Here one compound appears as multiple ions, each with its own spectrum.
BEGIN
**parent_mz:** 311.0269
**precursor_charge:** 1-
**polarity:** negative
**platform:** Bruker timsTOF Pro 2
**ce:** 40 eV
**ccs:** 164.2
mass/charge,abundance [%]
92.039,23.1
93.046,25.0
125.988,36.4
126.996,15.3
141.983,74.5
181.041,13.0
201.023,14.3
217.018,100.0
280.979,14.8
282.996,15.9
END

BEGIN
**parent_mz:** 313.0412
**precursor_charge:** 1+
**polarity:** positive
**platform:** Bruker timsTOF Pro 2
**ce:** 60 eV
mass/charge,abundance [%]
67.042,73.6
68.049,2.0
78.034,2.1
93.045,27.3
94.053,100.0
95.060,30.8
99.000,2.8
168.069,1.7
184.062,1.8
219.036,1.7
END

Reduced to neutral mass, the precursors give 312.0342 from 311.0269 as [M-H]-, 312.0339 from 313.0412 as [M+H]+.
Write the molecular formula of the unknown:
C13H13ClN2O3S
For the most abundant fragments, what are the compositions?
from the [M-H]- precursor, 282.996 C11H8ClN2O3S-; 126.996 C6H4ClO-; 125.988 C6H3ClO-; 93.046 C5H5N2-; 92.039 C5H4N2-
Structure, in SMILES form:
CCOc1ccc(Cl)cc1S(=O)(=O)Nc1cccnc1
